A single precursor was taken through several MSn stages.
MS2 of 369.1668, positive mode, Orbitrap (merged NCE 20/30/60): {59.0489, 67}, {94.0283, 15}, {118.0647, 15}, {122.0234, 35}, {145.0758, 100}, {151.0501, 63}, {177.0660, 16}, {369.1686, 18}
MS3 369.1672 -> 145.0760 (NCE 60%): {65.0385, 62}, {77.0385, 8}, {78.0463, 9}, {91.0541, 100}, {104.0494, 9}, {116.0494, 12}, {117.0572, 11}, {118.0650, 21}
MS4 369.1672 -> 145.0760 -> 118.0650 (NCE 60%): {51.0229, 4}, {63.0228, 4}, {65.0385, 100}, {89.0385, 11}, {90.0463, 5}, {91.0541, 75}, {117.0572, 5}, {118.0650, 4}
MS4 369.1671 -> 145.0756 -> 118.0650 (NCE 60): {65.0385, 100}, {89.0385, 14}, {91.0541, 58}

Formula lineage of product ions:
C18H21N6O3+ -(C9H12N4O3)-> C9H9N2+ -(CHN)-> C8H8N+
C18H21N6O3+ -(C9H12N4O3)-> C9H9N2+ -(CHN)-> C8H8N+
ADDUCT: [M+H]+
FORMULA: C18H20N6O3
SMILES: COCCOc1cc(C(=O)NCc2nnnn2-c2ccc(C)cc2)ccn1
